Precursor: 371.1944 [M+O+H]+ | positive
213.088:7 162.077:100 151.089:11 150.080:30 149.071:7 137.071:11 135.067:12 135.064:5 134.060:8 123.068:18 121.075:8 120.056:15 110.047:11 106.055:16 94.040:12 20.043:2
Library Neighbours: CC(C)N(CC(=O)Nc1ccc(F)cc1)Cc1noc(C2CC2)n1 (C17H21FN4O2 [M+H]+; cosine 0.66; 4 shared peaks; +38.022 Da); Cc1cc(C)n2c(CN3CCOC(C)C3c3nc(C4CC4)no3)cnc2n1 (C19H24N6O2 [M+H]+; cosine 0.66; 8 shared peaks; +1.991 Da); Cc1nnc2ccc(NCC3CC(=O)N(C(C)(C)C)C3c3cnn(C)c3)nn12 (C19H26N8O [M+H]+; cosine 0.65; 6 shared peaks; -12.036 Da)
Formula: C17H22N8O
Fragments: 162.077 C7H8N5+, 137.071 C7H9N2O+, 135.067 C6H7N4+, 121.075 C7H9N2+, 120.056 C6H6N3+
Smiles: c1(NCC2CCC(=O)N(C)C2c2cnn(C)c2)ccc2nnc(C)n2n1
Instrument: Bruker timsTOF Pro 2
Collision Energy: 60 eV
Ccs: 193.6
